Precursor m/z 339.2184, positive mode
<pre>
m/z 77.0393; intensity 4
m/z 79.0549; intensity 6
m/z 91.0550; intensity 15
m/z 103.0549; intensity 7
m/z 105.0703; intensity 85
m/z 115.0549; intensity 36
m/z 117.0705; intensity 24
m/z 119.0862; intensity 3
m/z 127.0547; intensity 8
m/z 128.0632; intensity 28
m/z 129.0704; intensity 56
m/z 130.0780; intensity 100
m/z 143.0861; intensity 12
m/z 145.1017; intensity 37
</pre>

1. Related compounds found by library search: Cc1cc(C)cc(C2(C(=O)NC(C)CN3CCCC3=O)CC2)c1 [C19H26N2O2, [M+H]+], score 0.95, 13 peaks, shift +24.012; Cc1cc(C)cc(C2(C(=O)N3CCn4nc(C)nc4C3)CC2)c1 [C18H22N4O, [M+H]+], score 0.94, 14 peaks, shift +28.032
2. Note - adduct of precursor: [M+H]+
3. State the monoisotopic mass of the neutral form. 338.2107
4. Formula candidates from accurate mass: C20H26N4O (+1.4 ppm), C13H23FN10 (+5.9 ppm), C17H36ClO2P (-8.9 ppm); 26 CHNOPSFCl formulas within 10 ppm
5. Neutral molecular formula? C20H26N4O
6. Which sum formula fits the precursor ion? C20H27N4O+
7. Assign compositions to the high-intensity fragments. 145.1017 C11H13+; 130.0780 C10H10+; 129.0704 C10H9+; 128.0632 C10H8+; 117.0705 C9H9+; 115.0549 C9H7+; 105.0703 C8H9+; 91.0550 C7H7+
8. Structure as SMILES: N1(C(=O)C2(c3cc(C)cc(C)c3)CC2)CCC(Cn2cncn2)CC1
9. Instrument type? Bruker timsTOF Pro 2
10. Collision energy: 60 eV
11. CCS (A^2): 181.9
